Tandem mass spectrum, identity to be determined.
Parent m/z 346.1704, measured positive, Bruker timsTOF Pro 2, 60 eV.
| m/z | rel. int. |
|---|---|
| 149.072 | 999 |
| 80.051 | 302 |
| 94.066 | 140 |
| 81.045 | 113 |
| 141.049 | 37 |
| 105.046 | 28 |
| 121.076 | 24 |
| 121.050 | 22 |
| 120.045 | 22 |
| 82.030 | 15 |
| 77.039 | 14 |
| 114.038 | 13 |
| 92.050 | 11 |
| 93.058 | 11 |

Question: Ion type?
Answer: [M+H]+
Question: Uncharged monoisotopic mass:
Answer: 345.1623
Question: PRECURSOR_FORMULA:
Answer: C17H24N5OS+
Question: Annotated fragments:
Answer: 149.072 C8H9N2O+; 141.049 C6H9N2S+; 94.066 C6H8N+; 81.045 C4H5N2+; 80.051 C5H6N+
Question: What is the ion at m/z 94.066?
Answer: C6H8N+
Question: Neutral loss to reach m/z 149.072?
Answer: C9H15N3S
Question: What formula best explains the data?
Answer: C17H23N5OS
Question: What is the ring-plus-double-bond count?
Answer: 9
Question: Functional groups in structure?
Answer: amide; aniline nitrogen; piperazine; pyrazole; thiazole
Question: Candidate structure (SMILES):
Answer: Cc1csc(N2CCN(C(=O)c3cc(C4CC4)nn3C)CC2C)n1
